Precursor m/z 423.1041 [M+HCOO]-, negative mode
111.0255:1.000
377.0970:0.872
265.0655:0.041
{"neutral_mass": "378.1050", "formula": "C18H19FN2O4S", "smiles": "Cc1cc(C(N)=O)cc(S(=O)(=O)N2CCC(Oc3ccccc3F)C2)c1", "instrument": "Bruker timsTOF Pro 2", "collision_energy": "20/40/60 eV combined", "ccs": "195.2"}
